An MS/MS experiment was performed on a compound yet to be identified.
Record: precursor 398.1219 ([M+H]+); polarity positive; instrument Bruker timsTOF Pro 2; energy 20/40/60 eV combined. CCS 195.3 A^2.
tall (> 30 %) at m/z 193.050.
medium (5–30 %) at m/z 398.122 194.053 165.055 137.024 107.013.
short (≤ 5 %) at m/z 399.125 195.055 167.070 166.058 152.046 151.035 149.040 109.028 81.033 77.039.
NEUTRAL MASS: 397.1137
PRECURSOR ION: C19H19F3NO5+
FRAGMENTS: 193.050 C10H9O4+, 167.070 C9H11O3+, 165.055 C9H9O3+, 137.024 C7H5O3+, 107.013 C6H3O2+
FORMULA: C19H18F3NO5
RDBE: 10
GROUPS: amide, alcohol, methoxy, benzene ring, trifluoromethyl
NAME: N-{2-hydroxy-1-[4-(trifluoromethyl)phenyl]ethyl}-8-methoxy-2,3-dihydro-1,4-benzodioxine-6-carboxamide
SMILES: O1CCOc2cc(C(=O)NC(CO)c3ccc(C(F)(F)F)cc3)cc(OC)c21
